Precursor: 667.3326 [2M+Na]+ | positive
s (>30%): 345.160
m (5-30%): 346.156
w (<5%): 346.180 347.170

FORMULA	C17H26N2O2S
INSTRUMENT	Bruker timsTOF Pro 2
COLLISION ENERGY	20 eV
CCS	250.7
